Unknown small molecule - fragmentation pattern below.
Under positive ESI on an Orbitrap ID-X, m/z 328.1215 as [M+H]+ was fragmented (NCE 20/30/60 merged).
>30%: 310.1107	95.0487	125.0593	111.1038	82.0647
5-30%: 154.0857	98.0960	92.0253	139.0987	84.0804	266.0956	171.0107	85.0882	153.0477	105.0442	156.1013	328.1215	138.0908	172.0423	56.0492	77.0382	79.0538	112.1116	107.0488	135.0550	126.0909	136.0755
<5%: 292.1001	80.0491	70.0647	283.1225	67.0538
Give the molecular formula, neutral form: C15H21NO5S
SMILES: COc1cccc(S(=O)(=O)N2CCC(CCC(=O)O)CC2)c1
